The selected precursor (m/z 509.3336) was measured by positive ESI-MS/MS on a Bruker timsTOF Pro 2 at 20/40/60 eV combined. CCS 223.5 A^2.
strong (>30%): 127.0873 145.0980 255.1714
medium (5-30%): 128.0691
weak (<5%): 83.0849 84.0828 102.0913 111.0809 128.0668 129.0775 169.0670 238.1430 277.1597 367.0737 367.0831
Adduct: [2M+H]+
Formula: C13H22N2O3
Smiles: NC(=O)N1CCCC1COC(=O)CC1CCCC1
